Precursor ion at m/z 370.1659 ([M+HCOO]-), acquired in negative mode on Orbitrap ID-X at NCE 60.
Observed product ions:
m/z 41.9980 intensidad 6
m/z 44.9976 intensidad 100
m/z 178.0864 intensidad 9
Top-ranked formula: C20H23NO3. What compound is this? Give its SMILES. CC(C)Oc1ccc(C(=O)NCC2(O)Cc3ccccc3C2)cc1.
